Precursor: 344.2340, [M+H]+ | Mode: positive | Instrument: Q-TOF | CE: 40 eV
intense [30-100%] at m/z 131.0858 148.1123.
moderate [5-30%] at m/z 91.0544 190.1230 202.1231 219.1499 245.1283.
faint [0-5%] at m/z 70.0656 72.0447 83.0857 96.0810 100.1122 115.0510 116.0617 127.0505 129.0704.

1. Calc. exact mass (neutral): 343.2260
2. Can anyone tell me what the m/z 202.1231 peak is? C13H16NO+
3. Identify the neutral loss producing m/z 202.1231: C7H14N2O
4. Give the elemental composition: C20H29N3O2
5. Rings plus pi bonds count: 8
6. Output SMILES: O=C(NCCC(=O)N1CCCC1c1ccccc1)NC1CCCCC1
7. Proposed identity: 1-cyclohexyl-3-[3-oxo-3-(2-phenylpyrrolidin-1-yl)propyl]urea
